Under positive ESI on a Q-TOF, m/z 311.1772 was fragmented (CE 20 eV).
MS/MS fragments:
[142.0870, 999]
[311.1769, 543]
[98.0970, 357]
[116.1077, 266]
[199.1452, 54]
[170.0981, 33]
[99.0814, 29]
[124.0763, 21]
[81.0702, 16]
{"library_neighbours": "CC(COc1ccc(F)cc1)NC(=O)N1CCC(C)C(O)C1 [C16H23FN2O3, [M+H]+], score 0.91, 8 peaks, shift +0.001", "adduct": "[M+H]+", "formula": "C16H23FN2O3", "fragments": "199.1452 C10H19N2O2+; 170.0981 C9H13FNO+; 142.0870 C7H12NO2+; 116.1077 C6H14NO+; 98.0970 C6H12N+", "rdbe": "6", "smiles": "CC(COc1ccc(F)cc1)NC(=O)N1CCC(C(C)O)C1"}
